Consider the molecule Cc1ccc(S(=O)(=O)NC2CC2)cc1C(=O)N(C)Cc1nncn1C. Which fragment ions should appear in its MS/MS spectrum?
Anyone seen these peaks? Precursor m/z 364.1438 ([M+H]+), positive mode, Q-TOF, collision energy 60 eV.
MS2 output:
89.039 44
90.046 74
91.054 36
115.055 12
118.042 100
128.063 18
129.070 12
130.066 49
Ion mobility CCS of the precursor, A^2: 181.5
